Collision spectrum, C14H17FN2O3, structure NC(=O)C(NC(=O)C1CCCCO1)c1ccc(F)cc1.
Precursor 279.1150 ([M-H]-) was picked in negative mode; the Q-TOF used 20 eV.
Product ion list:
236.1089|1.00 "C13H15FNO2-"
95.0295|0.07 "C6H4F-"
83.0507|0.06 "C5H7O-"
180.0468|0.03 "C9H7FNO2-"
